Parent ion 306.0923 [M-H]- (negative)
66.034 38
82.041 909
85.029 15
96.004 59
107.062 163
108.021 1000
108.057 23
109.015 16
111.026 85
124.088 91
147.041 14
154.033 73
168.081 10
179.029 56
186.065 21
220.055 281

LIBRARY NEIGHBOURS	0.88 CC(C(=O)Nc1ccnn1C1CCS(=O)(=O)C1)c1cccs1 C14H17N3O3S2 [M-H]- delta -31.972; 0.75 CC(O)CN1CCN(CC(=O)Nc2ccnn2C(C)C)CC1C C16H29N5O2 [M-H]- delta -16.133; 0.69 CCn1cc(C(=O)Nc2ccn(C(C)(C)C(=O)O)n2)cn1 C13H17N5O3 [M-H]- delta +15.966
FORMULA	C14H17N3O3S
GROUPS	carboxylic acid; amide; thiophene; pyrazole
SMILES	CC(C(=O)Nc1ccn(C(C)(C)C(=O)O)n1)c1cccs1
NAME	2-methyl-2-{3-[2-(thiophen-2-yl)propanamido]-1H-pyrazol-1-yl}propanoic acid
INSTRUMENT	Bruker timsTOF Pro 2
COLLISION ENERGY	40 eV
CCS	175.6
